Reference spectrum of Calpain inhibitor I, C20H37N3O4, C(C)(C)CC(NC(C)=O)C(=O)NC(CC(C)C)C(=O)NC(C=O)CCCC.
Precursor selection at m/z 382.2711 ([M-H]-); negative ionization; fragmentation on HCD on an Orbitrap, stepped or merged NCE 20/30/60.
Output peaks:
Dominant [> 30 %] | 382.2697 [C20H36N3O4-], 340.2590 [C18H34N3O3-]
Intermediate [5–30 %] | 227.1759 [C12H23N2O2-], 281.1861 [C15H25N2O3-], 41.9982 [CNO-], 129.1029 [C6H13N2O-], 58.0295 [C2H4NO-], 225.1604 [C12H21N2O2-]
Minor [≤ 5 %] | 208.1338 [C12H18NO2-], 100.0765 [C5H10NO-], 82.0658 [C5H8N-], 239.1760 [C13H23N2O2-], 223.1811 [C13H23N2O-], 298.2125 [C15H28N3O3-], 154.0871 [C8H12NO2-], 84.0087 [C3H2NO2-]
